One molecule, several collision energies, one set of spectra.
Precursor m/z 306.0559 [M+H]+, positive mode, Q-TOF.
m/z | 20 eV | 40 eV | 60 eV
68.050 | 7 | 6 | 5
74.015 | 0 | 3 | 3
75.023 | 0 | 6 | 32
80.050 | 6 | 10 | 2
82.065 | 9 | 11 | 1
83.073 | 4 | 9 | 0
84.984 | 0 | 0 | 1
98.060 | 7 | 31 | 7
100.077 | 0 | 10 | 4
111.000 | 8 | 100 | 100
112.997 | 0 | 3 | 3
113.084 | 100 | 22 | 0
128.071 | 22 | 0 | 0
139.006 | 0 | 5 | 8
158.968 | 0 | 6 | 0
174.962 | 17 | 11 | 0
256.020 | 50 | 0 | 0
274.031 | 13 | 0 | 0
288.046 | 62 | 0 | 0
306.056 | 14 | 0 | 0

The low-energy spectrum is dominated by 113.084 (C6H11NO+), the high-energy spectrum by 111.000 (C6H4Cl+).
MS2 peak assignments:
288.046 C12H15ClNO3S+, 274.031 C11H13ClNO3S+, 256.020 C11H11ClNO2S+, 174.962 C6H4ClO2S+, 128.071 C6H10NO2+, 113.084 C6H11NO+, 111.000 C6H4Cl+, 98.060 C5H8NO+
What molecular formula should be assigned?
C12H16ClNO4S
What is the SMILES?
COC1CC(CO)N(S(=O)(=O)c2cccc(Cl)c2)C1
